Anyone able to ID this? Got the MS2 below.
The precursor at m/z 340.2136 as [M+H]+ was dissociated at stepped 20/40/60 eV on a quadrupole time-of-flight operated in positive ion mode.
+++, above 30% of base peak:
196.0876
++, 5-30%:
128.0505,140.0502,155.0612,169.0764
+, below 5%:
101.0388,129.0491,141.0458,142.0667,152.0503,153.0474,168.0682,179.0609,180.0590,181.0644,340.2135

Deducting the [M+H]+ adduct from the precursor gives 340.2136 - 1.0073 = 339.2063 Da.
A 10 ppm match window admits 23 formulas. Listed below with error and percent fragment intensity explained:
C19H25N5O +1.2 ppm, 98%
C15H30FNO6 +1.8 ppm, 19%
C16H26FN5O2 -2.2 ppm, 6%
C11H29N7O3S +3.1 ppm, 71%
C15H33NO5S -4.8 ppm, 21%
Note: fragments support C19H25N5O best. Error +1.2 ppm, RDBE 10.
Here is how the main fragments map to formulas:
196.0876 C12H10N3+, loss of C7H16N2O
179.0609 C12H7N2+, loss of C7H19N3O
169.0764 C11H9N2+, loss of C8H17N3O
155.0612 C10H7N2+, loss of C9H19N3O
152.0503 C11H6N+, loss of C8H20N4O
140.0502 C10H6N+, loss of C9H20N4O
Q: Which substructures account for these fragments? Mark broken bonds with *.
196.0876 *Cc1cn(C)nc1-c1ccc(C#N)cc1
169.0764 *Cc1cn(C)nc1-c1ccc(*)cc1
155.0612 *c1ccc(-c2nn(C)cc2*)cc1
The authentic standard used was 4-[1-methyl-4-({[1-(4-methylmorpholin-2-yl)ethyl]amino}methyl)-1H-pyrazol-3-yl]benzonitrile, C19H25N5O, SMILES CC(NCc1cn(C)nc1-c1ccc(C#N)cc1)C1CN(C)CCO1.
